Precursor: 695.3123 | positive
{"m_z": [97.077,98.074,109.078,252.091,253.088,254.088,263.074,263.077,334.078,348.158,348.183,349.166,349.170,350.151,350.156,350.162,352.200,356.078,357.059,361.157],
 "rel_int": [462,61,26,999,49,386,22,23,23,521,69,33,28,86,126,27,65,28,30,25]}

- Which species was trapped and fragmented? [2M+H]+
- Identify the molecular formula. C17H22ClN5O
- Structural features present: amide; pyridine; piperidine; pyrazole; aryl chloride
- Which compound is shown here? 3-chloro-N-[(1-ethyl-1H-pyrazol-4-yl)methyl]-5-(piperidine-1-carbonyl)pyridin-2-amine
- Inferred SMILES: CCn1cc(CNc2ncc(C(=O)N3CCCCC3)cc2Cl)cn1
- Instrument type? Bruker timsTOF Pro 2
- Which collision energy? 40 eV
- Collision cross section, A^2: 253.4
